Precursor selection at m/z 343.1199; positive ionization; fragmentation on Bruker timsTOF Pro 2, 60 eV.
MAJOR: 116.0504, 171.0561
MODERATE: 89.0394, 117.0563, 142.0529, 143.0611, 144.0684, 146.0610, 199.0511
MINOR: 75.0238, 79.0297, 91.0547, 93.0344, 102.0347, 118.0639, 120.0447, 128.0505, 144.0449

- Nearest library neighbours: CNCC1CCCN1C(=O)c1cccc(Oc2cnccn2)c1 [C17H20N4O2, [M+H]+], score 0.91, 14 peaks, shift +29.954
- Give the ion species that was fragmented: [M+H]+
- Candidate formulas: C20H14N4O2 (+2.8 ppm), C14H21F3O4S (+4.0 ppm), C10H20FN4O6P (+6.4 ppm); 77 CHNOPSFCl formulas within 10 ppm
- What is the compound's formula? C20H14N4O2
- Annotation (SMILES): O=C(Nc1cccc2ncccc12)c1cccc(Oc2cnccn2)c1
